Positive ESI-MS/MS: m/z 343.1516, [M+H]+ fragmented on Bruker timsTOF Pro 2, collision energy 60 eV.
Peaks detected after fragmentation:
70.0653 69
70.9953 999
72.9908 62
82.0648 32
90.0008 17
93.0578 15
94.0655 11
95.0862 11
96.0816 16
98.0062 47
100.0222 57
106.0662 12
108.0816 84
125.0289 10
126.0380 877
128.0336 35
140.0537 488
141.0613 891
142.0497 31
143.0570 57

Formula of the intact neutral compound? C16H26N2O2S2
Structure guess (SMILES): CC1CCC(NC(=O)CS(=O)Cc2csc(C(C)C)n2)CC1
